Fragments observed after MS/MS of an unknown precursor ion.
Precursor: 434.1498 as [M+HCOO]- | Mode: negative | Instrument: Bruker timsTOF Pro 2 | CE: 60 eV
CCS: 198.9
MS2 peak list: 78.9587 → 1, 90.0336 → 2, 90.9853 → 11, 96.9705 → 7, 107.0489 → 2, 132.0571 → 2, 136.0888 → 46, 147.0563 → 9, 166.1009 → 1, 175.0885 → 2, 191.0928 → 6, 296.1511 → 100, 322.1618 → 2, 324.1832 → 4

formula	C18H23N5O3S
smiles	O=C(NCc1nnc2n1CCCCC2)c1cccc(N2CCCS2(=O)=O)c1
